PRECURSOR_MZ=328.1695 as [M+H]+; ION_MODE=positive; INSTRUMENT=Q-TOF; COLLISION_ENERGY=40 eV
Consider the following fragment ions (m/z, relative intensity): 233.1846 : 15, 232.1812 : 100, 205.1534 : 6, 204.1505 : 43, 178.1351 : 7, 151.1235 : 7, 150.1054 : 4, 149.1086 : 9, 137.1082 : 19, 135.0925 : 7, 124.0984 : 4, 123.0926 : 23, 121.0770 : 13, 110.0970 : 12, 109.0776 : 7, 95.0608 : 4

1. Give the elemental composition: C15H25N3O3S
2. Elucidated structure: CCn1nccc1C1CCN(S(=O)(=O)C2(COC)CC2)CC1
